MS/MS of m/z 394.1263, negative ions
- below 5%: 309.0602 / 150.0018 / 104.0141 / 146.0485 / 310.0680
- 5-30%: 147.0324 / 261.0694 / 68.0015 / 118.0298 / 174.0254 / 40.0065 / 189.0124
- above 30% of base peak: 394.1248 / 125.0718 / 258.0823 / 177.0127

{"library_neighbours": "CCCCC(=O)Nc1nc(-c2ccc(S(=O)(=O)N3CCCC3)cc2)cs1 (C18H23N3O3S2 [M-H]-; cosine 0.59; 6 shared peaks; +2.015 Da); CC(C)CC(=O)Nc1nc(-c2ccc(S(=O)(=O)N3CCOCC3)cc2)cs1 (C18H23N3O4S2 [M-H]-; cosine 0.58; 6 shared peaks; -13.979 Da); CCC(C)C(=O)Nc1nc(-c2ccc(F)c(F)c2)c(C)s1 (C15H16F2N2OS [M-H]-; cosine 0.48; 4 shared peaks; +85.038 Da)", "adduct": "[M-H]-", "formula": "C18H25N3O3S2", "groups": "amide, sulfonamide, benzene ring, thiazole", "smiles": "CCC(C)C(=O)Nc1nc(-c2ccc(S(=O)(=O)N(CC)CC)cc2)cs1", "name": "FASN-IN-1", "instrument": "Orbitrap ID-X, MSn scans merged into one pseudo-MS2", "collision_energy": "NCE 20/40/45/60 merged"}
